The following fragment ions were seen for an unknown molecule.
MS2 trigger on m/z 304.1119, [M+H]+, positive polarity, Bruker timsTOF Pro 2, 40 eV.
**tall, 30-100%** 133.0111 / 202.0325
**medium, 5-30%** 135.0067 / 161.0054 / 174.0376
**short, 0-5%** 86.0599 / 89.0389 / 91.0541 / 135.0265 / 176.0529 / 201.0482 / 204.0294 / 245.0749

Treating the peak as [M+H]+ leaves a neutral of 304.1119 - 1.0073 = 303.1046 Da.
45 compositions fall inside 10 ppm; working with C15H17N3O2S (+1.6 ppm; RDBE 9).
The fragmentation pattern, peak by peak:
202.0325 C11H8NOS+, loss of C4H10N2O
176.0529 C10H10NS+, loss of C5H8N2O2
174.0376 C10H8NS+, loss of C5H10N2O2
Fragments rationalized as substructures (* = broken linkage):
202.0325 *C(=O)c1sc(C)nc1-c1ccccc1
176.0529 *c1sc(C)nc1-c1ccccc1
174.0376 *c1sc(C)nc1-c1ccccc1
Structure: CC(=O)NCCNC(=O)c1sc(C)nc1-c1ccccc1 (C15H17N3O2S).
